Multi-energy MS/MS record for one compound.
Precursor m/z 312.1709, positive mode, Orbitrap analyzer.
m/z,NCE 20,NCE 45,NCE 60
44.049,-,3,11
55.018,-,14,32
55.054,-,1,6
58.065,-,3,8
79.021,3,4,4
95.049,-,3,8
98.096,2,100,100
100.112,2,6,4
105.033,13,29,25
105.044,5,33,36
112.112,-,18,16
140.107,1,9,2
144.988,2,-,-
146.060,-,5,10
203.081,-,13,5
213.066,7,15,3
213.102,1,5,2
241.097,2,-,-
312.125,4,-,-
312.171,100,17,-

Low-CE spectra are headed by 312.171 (C18H22N3O2+); high-CE spectra are headed by 98.096 (C6H12N+).
1. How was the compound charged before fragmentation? [M+H]+
2. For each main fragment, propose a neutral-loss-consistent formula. 213.066 C12H9N2O2+; 203.081 C11H11N2O2+; 112.112 C7H14N+; 98.096 C6H12N+; 55.018 C3H3O+; 44.049 C2H6N+
3. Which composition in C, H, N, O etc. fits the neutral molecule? C18H21N3O2
4. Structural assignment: O=C(Cn1cnc(-c2ccccc2)cc1=O)N1CCCCCC1
